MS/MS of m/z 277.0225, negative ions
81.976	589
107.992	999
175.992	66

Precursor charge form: [M-H]-. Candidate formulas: C11H10N4OS2 (+0.6 ppm), C8H11FN4O2S2 (-3.5 ppm), C16H7FN2S (-5.8 ppm), C10H15ClN2OS2 (-6.0 ppm); 55 CHNOPSFCl formulas within 10 ppm. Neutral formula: C11H10N4OS2. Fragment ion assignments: 107.992 C5H2NS-, 81.976 C3NS-. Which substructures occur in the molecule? amide; nitrile; thiophene. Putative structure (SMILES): CCCc1nnc(NC(=O)c2sccc2C#N)s1. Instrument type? Bruker timsTOF Pro 2. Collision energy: 40 eV. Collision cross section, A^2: 164.5.
